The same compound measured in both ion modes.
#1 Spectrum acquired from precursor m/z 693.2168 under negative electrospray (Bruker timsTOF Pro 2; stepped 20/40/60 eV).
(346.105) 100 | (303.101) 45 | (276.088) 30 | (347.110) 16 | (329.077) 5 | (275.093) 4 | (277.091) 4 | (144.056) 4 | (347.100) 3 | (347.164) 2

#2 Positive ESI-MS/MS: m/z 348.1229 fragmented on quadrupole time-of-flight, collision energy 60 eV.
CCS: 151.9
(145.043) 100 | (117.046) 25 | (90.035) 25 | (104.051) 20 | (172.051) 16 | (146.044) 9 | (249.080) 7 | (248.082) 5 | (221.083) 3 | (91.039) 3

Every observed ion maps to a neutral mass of 347.1120 from 693.2168 as [2M-H]-; 347.1156 from 348.1229 as [M+H]+.
Q: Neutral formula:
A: C17H13N7O2
Q: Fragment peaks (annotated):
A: from the [M+H]+ precursor, 172.051 C9H6N3O+, 145.043 C8H5N2O+, 117.046 C7H5N2+, 104.051 C7H6N+, 90.035 C6H4N+
Q: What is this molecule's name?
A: 5-[4-(4H-1,2,4-triazol-4-yl)benzamido]-1H-indazole-3-carboxamide
Q: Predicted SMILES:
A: NC(=O)c1n[nH]c2ccc(NC(=O)c3ccc(-n4cnnc4)cc3)cc12
